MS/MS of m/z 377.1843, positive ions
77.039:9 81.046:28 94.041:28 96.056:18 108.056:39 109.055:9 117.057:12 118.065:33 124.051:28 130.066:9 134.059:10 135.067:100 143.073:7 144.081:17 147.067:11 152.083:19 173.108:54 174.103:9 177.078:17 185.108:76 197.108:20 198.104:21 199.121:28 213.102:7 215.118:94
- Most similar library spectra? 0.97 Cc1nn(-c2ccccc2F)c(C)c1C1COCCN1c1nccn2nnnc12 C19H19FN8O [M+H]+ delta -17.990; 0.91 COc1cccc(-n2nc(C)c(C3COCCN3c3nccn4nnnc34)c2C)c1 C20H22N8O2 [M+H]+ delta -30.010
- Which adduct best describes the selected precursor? [M+H]+
- Which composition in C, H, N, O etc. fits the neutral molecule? C19H20N8O
- Interpreted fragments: 215.118 C13H15N2O+; 213.102 C13H13N2O+; 198.104 C12H12N3+; 197.108 C13H13N2+; 185.108 C12H13N2+; 173.108 C11H13N2+; 134.059 C8H8NO+; 77.039 C6H5+
- Indicative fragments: 77.039 = phenyl
- Suggested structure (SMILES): Cc1nn(-c2ccccc2)c(C)c1C1COCCN1c1nccn2nnnc12
- Instrument: Bruker timsTOF Pro 2
- Which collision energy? 40 eV
- CCS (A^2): 188.7
